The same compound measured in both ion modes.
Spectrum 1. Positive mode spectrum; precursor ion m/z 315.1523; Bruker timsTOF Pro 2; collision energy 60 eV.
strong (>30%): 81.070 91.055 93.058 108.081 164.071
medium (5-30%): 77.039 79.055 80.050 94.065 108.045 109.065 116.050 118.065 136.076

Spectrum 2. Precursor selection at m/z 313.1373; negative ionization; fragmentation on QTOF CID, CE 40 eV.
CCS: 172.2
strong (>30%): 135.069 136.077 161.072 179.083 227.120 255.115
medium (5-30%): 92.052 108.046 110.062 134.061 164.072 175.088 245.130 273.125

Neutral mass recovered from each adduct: 314.1450 from 315.1523 as [M+H]+; 314.1446 from 313.1373 as [M-H]-.
formula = C15H20F2N2O3
fragments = from the [M+H]+ precursor, 136.076 C8H10NO+; 108.081 C7H10N+; 108.045 C6H6NO+; 94.065 C6H8N+; 93.058 C6H7N+
smiles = CCc1nc(O)c(C(=O)N2CCC(O)(C(F)F)CC2)cc1C
